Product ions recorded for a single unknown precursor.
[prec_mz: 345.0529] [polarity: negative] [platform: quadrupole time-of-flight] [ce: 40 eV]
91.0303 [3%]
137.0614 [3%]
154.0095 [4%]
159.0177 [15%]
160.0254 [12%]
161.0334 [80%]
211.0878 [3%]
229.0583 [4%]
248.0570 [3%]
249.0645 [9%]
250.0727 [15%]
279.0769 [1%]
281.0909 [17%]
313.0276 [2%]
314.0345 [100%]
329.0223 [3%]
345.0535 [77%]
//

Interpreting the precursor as [M-H]- gives M = 345.0529 + 1.0073, i.e. 346.0602 Da.
We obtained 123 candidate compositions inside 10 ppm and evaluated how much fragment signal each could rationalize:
C10H19ClN2O7S +0.1 ppm, 99%
C9H19N2O8PS +0.6 ppm, 100%
C14H13F3N2O3S +0.8 ppm, 100%
C12H10N8O3S +1.5 ppm, 100%
Tie-break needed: C14H13F3N2O3S = C12H10N8O3S on fragment coverage. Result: C14H13F3N2O3S (+0.8 ppm, RDBE 8).
Annotated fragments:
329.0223 C13H8F3N2O3S-, loss of CH4
314.0345 C13H9F3N2O2S-, loss of CH3O
161.0334 C6H4F3N2-, loss of C8H8O3S
159.0177 C6H2F3N2-, loss of C8H10O3S
91.0303 C5H3N2-, loss of C9H9F3O3S
We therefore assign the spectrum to COCc1cccc(S(=O)(=O)Nc2cccc(C(F)(F)F)n2)c1, a compound of formula C14H13F3N2O3S.
Isomers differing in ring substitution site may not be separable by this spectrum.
